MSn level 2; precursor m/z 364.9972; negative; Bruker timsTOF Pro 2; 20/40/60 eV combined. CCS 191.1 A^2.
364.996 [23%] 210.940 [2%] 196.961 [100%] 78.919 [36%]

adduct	[M-H]-
formula	C15H15BrN2O2S
smiles	Cc1nc(CNC(=O)C2COc3ccc(Br)cc32)sc1C
